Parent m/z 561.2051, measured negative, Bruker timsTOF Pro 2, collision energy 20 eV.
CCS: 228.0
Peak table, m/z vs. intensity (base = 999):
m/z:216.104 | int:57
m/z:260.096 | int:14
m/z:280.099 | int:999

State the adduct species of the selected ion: [2M-H]-
Q: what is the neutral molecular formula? C14H16FNO4
Give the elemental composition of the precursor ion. C28H31F2N2O8-
Please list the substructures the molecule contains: carboxylic acid, amide, methoxy, benzene ring, aryl fluoride
Q: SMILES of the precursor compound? COc1ccc(C(=O)N(CC(=O)O)CC2CC2)c(F)c1
